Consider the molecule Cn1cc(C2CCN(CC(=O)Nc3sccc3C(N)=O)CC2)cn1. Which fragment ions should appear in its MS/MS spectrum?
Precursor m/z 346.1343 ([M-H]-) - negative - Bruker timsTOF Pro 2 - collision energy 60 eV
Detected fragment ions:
- strong (above 30% of base peak): 96.9980 [C4H3NS-],98.0064 [C4H4NS-],107.0241
- medium (5-30%): 107.0283,123.9885,140.0034
- weak (below 5%): 238.1034 [C11H16N3OS-],328.1236 [C16H18N5OS-]
CCS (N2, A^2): 180.5
